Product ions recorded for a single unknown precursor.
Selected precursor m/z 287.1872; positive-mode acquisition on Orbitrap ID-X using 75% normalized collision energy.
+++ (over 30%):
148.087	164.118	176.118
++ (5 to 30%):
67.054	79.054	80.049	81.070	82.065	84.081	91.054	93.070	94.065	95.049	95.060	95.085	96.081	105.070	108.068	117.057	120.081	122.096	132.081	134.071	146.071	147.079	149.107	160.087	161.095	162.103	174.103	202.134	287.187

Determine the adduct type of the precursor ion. [M+H]+. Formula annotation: C16H22N4O. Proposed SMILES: C12(CCN(c3ncnc4c3CCCCC4)C1)CNC(=O)C2.
